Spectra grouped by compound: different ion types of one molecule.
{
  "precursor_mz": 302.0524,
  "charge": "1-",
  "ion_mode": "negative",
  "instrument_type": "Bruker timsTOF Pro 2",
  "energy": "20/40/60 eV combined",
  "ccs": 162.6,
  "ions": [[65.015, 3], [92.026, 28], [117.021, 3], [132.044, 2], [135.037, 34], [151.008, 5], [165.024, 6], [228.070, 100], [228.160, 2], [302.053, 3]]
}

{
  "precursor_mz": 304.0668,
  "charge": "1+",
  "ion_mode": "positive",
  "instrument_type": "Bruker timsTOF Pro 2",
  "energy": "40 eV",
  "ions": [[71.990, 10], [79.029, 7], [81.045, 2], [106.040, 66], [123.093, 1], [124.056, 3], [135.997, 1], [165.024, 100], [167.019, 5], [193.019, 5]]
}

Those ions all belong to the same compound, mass 303.0597 from 302.0524 as [M-H]-, 303.0595 from 304.0668 as [M+H]+.
What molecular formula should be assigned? C13H10FN5OS. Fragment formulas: from the [M+H]+ precursor, 193.019 C7H5N4OS+, 167.019 C8H6FNS+, 106.040 C5H4N3+, 79.029 C4H3N2+, 71.990 C2H2NS+. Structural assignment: c1cc(F)ccc1NC(=O)CSc1ncc(C#N)c(N)n1.
